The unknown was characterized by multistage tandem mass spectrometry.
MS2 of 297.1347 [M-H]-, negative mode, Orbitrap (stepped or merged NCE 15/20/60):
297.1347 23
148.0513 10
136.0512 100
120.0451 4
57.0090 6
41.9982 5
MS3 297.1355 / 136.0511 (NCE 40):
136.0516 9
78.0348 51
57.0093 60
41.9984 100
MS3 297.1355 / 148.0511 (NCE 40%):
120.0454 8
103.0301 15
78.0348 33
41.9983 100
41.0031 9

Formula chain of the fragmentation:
C16H17N4O2-, minus C10H11NO gives C6H6N3O-
C16H17N4O2-, minus C9H11NO gives C7H6N3O-
Suggest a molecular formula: C16H18N4O2. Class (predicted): Pyridinecarboxylic acids and derivatives. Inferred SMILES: O=C(CCNNC(=O)c1ccncc1)NCc1ccccc1. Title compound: Nialamide.
